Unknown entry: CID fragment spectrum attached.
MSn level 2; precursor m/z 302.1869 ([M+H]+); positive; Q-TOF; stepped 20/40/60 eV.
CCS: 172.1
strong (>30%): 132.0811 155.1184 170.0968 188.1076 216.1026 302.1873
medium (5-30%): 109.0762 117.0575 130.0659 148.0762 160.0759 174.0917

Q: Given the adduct [M+H]+, what is the neutral mass? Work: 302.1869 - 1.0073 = 301.1796 Da.
Entry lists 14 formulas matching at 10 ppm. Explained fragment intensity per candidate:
C10H23N9S -0.3 ppm, 47%
C8H25FN7O2P +1.6 ppm, 79%
C17H23N3O2 +2.0 ppm, 100%
C12H24ClN7 +4.8 ppm, 29%
C10H20FN9O +7.1 ppm, 66%
Preferred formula C17H23N3O2 -- +2.0 ppm, RDBE 8, strongest fragment support.
Main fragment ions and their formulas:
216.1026 C13H14NO2+, loss of C4H10N2
188.1076 C12H14NO+, loss of C5H10N2O
170.0968 C12H12N+, loss of C5H12N2O2
155.1184 C8H15N2O+, loss of C9H9NO
132.0811 C9H10N+, loss of C8H14N2O2
Suggested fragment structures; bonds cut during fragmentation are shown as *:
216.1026 *C(=O)CCCN1C(=O)CCc2ccccc21
188.1076 *CCCN1C(=O)CCc2ccccc21
155.1184 *CCCC(=O)N1CCC(N)C1
Best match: 1-[4-(3-aminopyrrolidin-1-yl)-4-oxobutyl]-1,2,3,4-tetrahydroquinolin-2-one (C17H23N3O2), SMILES NC1CCN(C(=O)CCCN2C(=O)CCc3ccccc32)C1
